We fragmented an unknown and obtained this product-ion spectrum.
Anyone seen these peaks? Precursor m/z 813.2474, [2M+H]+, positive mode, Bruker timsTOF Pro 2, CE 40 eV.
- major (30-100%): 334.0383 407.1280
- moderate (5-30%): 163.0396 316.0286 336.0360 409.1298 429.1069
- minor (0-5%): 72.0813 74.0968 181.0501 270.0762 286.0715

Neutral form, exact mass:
406.1199
The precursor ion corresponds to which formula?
C38H45N4O12S2+
What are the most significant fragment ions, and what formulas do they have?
334.0383 C15H12NO6S+, 163.0396 C9H7O3+, 74.0968 C4H12N+
What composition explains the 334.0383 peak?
C15H12NO6S+
Give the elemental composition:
C19H22N2O6S
What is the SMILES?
CCN(CC)S(=O)(=O)c1ccc(O)c(NC(=O)c2cccc3c2OCCO3)c1
